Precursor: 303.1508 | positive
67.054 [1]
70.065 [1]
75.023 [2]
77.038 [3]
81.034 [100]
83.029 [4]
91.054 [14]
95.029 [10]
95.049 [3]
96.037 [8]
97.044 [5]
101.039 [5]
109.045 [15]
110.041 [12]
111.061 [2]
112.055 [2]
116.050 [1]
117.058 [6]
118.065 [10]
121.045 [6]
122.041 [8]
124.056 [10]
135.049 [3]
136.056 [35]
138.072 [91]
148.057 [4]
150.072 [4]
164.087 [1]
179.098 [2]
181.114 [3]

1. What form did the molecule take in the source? [M+H]+
2. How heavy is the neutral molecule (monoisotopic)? 302.1431
3. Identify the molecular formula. C17H19FN2O2
4. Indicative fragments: 109.045 = fluorobenzyl
5. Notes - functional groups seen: amide, aniline nitrogen, benzene ring, piperazine, furan, aryl fluoride
6. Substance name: 1-[4-(4-fluorophenyl)piperazin-1-yl]-3-(furan-2-yl)propan-1-one
7. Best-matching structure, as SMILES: O=C(CCc1ccco1)N1CCN(c2ccc(F)cc2)CC1
8. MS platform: Bruker timsTOF Pro 2
9. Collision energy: 60 eV
10. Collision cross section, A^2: 166.7
